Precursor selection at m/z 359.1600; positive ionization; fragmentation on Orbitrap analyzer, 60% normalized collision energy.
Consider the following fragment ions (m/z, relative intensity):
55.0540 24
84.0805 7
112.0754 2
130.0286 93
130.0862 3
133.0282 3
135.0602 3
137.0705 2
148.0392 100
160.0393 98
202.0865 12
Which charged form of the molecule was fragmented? [M+H]+
Q: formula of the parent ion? C19H23N2O5+
m/z 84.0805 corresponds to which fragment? C5H10N+
Precursor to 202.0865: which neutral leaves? C7H11NO3
Elemental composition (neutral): C19H22N2O5
What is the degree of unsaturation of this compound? 10
Substructure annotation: carboxylic acid, amide, imide, benzene ring, pyrrolidine
Any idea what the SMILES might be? C1(=O)c2ccccc2C(=O)N1C(C(=O)N1CCC(C)(C(=O)O)C1)C(C)C
